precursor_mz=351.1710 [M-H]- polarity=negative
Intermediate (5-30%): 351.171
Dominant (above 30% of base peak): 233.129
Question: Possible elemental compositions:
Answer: C11H22F2N8O3 (0.0 ppm), C21H24N2O3 (-1.2 ppm), C14H21FN8O2 (+3.2 ppm), C11H25ClF4N6 (+4.9 ppm); 23 CHNOPSFCl formulas within 5 ppm
Question: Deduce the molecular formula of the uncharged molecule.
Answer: C21H24N2O3
Question: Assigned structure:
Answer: CC(NC(=O)C1CCCN1C(=O)Cc1ccccc1)c1cccc(O)c1
Question: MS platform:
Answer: Orbitrap ID-X
Question: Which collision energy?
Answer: NCE 20%
